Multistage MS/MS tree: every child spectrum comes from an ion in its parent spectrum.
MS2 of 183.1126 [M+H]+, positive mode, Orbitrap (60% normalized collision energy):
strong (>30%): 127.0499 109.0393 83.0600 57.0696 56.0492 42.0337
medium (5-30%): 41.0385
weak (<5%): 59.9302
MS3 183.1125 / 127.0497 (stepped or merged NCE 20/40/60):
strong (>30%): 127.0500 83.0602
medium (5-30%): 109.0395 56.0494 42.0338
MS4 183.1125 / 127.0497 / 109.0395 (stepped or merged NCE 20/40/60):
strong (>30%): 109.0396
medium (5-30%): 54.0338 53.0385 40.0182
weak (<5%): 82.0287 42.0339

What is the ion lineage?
C9H15N2O2+, minus C4H8 gives C5H7N2O2+, minus H2O gives C5H5N2O+
Q: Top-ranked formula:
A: C9H14N2O2
Q: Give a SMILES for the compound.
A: CC(C)(C)n1ncc(C(=O)O)c1C
